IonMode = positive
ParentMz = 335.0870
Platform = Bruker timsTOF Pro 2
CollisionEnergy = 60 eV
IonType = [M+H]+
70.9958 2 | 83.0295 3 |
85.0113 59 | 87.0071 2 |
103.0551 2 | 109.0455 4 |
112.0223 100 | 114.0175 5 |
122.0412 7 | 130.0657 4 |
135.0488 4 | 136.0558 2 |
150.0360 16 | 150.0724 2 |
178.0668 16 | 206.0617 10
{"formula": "C16H15FN2O3S", "smiles": "Cc1ncsc1COC(=O)c1cc(N2CCCC2=O)ccc1F"}
